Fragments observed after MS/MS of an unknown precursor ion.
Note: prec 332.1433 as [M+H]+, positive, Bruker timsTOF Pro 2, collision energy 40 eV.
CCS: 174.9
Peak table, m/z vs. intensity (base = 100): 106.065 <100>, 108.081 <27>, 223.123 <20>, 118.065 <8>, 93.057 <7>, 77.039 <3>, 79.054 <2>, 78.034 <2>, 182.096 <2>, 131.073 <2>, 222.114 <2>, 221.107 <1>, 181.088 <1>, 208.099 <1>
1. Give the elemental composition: C17H21N3O2S
2. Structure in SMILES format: CCNS(=O)(=O)c1ccc2c(c1)N(Cc1cccnc1C)CC2
